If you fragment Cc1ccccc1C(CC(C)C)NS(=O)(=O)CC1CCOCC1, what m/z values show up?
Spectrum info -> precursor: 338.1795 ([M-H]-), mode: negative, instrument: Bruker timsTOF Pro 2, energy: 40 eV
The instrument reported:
63.9633 14
64.9711 12
78.9746 6
79.9821 41
118.0659 6
163.0439 75
178.0546 100
182.0285 16
338.1786 4
CCS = 182.3
